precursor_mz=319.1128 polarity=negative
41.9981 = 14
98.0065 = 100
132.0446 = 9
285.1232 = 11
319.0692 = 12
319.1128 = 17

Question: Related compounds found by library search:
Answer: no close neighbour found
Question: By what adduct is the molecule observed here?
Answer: [M-H]-
Question: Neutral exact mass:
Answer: 320.1195
Question: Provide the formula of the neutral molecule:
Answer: C16H20N2O3S
Question: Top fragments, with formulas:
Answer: 98.0065 C4H4NS-; 41.9981 CNO-
Question: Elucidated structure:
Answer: Cc1ccc(C(CNC(=O)Nc2cccs2)OCCO)cc1
Question: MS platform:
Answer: Orbitrap ID-X
Question: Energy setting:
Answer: merged NCE 15/20/30/60
